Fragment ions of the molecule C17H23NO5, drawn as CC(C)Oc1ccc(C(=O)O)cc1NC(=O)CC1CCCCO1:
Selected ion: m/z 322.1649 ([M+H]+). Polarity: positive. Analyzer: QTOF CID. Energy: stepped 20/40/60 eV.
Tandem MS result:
67.0547 4 C5H7+
80.0501 11 C5H6N+
85.0653 58 C5H9O+
108.0448 18 C6H6NO+
136.0397 100 C7H6NO2+
154.0504 16 C7H8NO3+
178.0866 68 C10H12NO2+
196.0971 7 C10H14NO3+
280.1186 8 C14H18NO5+
322.1654 4 C17H24NO5+
CCS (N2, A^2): 261.2
